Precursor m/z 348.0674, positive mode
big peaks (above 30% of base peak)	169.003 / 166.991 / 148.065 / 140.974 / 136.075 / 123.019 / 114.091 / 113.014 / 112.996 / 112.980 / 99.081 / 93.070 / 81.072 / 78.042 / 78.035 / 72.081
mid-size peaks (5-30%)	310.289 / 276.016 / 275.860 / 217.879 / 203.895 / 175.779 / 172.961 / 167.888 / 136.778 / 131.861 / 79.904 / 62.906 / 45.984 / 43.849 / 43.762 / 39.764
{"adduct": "[M+H]+", "formula": "C14H18ClNO5S", "smiles": "CC1(NS(=O)(=O)c2cc3c(cc2Cl)OCCO3)CCCOC1", "instrument": "Bruker timsTOF Pro 2", "collision_energy": "60 eV", "ccs": "181.7"}
